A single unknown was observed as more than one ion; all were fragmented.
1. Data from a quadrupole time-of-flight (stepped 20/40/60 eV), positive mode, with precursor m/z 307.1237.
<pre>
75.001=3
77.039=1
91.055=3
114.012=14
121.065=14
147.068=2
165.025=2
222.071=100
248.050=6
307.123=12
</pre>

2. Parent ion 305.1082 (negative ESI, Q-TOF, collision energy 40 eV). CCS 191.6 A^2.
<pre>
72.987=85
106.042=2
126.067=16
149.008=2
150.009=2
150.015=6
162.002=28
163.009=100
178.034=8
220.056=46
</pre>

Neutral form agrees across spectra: 306.1164 from 307.1237 as [M+H]+, 306.1155 from 305.1082 as [M-H]-.
FORMULA: C14H18N4O2S
FRAGMENTS: from the [M-H]- precursor, 220.056 C10H10N3OS-, 163.009 C6H3N4S-
SMILES: c1c(Cc2nnc(NC(=O)NC(C)C)s2)cccc1OC
NAME: 1-{5-[(3-methoxyphenyl)methyl]-1,3,4-thiadiazol-2-yl}-3-(propan-2-yl)urea
